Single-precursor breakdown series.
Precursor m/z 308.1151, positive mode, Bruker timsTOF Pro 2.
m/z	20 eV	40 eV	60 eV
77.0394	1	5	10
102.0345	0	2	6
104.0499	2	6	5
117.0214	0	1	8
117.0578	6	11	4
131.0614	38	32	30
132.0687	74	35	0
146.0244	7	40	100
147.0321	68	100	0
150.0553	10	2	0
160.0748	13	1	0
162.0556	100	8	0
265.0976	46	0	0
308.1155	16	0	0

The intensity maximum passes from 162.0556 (C9H8NO2+) at low energy to 146.0244 (C8H4NO2+) at high energy.
- Adduct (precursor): [M+H]+
- Which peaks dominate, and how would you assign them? 162.0556 C9H8NO2+, 150.0553 C8H8NO2+, 146.0244 C8H4NO2+, 117.0578 C8H7N+, 77.0394 C6H5+
- Elemental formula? C16H13N5O2
- Proposed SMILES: COc1cc(C#N)ccc1OCc1nnnn1-c1ccccc1
- What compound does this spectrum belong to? 3-methoxy-4-[(1-phenyl-1H-1,2,3,4-tetrazol-5-yl)methoxy]benzonitrile
